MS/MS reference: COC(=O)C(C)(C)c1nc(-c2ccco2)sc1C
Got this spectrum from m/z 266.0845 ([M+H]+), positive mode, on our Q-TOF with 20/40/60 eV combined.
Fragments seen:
tall (over 30%): 206.064
medium (5 to 30%): 266.085; 178.069; 111.027
short (up to 5%): 77.038; 163.045; 97.011; 79.054; 145.089; 113.042; 144.081; 98.015
Collision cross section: 155.1
